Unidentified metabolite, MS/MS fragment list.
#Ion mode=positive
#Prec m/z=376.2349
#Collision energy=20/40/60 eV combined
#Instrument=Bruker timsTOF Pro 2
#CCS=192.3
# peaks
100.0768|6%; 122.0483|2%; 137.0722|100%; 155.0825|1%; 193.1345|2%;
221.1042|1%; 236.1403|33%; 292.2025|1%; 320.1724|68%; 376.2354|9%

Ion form [M+H]+; neutral M computed as 376.2349 - 1.0073 = 375.2276.
Of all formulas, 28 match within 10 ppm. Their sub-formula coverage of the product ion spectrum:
C16H30FN5O4 -1.5 ppm, 99%
C19H29N5O3 +1.6 ppm, 100%
C14H30ClN9O +3.8 ppm, 100%
Coverage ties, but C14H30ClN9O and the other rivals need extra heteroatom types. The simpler C19H29N5O3 is right (+1.6 ppm; RDBE 8).
Peak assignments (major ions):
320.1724 C15H22N5O3+, loss of butene (C4H8)
236.1403 C12H18N3O2+, loss of C7H12N2O
137.0722 C7H9N2O+, loss of C12H21N3O2
100.0768 C5H10NO+, loss of C14H20N4O2
Assign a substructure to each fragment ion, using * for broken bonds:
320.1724 *n1nc(C(=O)N2CC(OC)CC2c2nnc(C)o2)cc1C(C)C
236.1403 *C1CC(OC)CN1C(=O)c1cc(C(C)C)n(*)n1
137.0722 *C(=O)c1cc(C(C)C)n(*)n1
100.0768 *C1CC(OC)CN1*
We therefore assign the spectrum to C1C(OC)CN(C(=O)c2cc(C(C)C)n(C(C)(C)C)n2)C1c1nnc(C)o1, a compound of formula C19H29N5O3.
